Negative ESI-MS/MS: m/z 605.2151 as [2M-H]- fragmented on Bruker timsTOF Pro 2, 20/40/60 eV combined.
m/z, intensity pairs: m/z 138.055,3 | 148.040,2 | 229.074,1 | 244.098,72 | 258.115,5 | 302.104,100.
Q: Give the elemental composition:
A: C16H17NO5
Q: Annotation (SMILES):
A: Cc1cc(C(=O)NCc2cccc(OCC(=O)O)c2)c(C)o1
